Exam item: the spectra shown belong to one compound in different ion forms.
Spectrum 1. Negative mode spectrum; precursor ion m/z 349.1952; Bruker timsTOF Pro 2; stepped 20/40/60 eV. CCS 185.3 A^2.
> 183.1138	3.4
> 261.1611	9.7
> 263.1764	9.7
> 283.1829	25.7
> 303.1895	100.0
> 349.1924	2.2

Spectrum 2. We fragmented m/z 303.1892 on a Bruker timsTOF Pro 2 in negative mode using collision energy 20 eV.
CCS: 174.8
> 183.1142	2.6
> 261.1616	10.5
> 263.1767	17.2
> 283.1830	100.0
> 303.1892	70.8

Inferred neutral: 304.1970 from 349.1952 as [M+HCOO]-, 304.1965 from 303.1892 as [M-H]-
Question: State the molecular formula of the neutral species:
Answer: C15H26F2N2O2
Question: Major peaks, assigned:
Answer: from the [M+HCOO]- precursor, 303.1895 C15H25F2N2O2-; 283.1829 C15H24FN2O2-; 263.1764 C15H23N2O2-; 183.1138 C9H15N2O2-
Question: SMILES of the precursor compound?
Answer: O=C(NC(CO)CN1CCCCC1)C1CCC(F)(F)CC1
